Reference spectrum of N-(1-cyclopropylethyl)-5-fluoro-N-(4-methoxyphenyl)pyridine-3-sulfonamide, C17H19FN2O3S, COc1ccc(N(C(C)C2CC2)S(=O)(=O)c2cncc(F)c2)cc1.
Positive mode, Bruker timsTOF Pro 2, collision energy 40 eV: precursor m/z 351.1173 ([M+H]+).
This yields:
95.0490 5
97.0323 7
98.0399 4
108.0448 7
122.0604 100
134.0600 6
136.0761 19
146.0071 5
148.0756 4
149.0836 6
176.0179 4
187.0668 4
188.0752 16
190.1231 8
204.0697 7
219.0936 6
